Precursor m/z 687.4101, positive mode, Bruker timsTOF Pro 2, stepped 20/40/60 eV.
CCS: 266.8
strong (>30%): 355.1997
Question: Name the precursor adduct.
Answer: [2M+Na]+
Question: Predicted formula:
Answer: C19H28N2O3
